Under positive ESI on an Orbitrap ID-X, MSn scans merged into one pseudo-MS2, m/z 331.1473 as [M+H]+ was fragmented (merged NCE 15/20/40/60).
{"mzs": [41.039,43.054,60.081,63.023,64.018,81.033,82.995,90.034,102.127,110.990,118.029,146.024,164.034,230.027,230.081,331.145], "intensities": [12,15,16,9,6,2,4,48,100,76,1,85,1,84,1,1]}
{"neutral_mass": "330.1402", "formula": "C18H22N2O2S", "fragments": "230.027 C12H8NO2S+; 146.024 C8H4NO2+; 110.990 C5H3OS+; 102.127 C6H16N+; 90.034 C6H4N+; 60.081 C3H10N+; 43.054 C3H7+; 41.039 C3H5+", "groups": "amide, benzene ring, thiophene", "smiles": "CCCN(CCC)C(=O)c1ccccc1NC(=O)c1cccs1", "name": "N-[2-(dipropylcarbamoyl)phenyl]thiophene-2-carboxamide"}
